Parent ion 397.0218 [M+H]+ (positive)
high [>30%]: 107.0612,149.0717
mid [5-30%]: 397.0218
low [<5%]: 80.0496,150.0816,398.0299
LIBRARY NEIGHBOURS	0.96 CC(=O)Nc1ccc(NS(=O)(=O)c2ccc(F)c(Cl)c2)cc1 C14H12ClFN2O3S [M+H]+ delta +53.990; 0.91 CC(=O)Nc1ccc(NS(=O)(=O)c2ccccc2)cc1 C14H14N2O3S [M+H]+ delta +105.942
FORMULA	C16H17BrN2O3S
FRAGMENTS	149.0717 C8H9N2O+, 107.0612 C6H7N2+
RDBE	9
SMILES	CC(=O)Nc1ccc(NS(=O)(=O)c2cc(Br)c(C)cc2C)cc1
INSTRUMENT	Bruker timsTOF Pro 2
COLLISION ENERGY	20 eV
CCS	187.5
